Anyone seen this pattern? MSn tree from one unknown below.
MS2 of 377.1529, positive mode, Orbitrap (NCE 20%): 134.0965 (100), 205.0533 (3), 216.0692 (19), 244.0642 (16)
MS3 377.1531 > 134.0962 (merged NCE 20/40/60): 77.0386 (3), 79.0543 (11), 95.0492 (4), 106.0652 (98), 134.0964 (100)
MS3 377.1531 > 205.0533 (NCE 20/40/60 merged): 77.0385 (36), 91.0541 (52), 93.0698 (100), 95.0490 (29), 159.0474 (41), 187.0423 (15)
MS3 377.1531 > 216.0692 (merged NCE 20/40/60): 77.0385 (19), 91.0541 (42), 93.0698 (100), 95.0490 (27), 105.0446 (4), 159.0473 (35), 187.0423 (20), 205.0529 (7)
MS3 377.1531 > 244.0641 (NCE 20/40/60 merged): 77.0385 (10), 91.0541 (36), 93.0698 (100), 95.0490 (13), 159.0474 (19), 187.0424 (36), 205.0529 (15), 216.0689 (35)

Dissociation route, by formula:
C19H25N2O4S+ -(C10H13NO4S)-> C9H12N+
C19H25N2O4S+ -(C10H11NO)-> C9H14NO3S+
C19H25N2O4S+ -(C9H11N)-> C10H14NO4S+
Q: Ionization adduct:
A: [M+H]+
Q: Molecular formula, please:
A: C19H24N2O4S
Q: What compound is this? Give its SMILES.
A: O=C(NCC(=O)N1CCCc2ccccc21)C1CC12CCS(=O)(=O)CC2
